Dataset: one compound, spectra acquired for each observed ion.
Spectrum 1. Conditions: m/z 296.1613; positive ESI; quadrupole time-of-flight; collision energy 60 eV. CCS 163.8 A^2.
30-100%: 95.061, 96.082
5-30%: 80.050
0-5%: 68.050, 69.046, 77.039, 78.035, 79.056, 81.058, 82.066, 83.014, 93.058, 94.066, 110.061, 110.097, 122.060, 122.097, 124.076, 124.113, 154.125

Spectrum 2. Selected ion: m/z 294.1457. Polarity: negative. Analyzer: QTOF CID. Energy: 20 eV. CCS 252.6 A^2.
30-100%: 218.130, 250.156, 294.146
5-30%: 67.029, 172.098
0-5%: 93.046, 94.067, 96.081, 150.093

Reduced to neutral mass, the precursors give 295.1540 from 296.1613 as [M+H]+; 295.1530 from 294.1457 as [M-H]-.
Molecular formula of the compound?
C14H21N3O4
Assign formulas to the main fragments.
from the [M+H]+ precursor, 96.082 C6H10N+; 95.061 C5H7N2+; 94.066 C6H8N+; 80.050 C5H6N+; 69.046 C3H5N2+
2D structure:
COCC1(C(=O)O)CCCN(C(=O)C(C)n2cccn2)C1
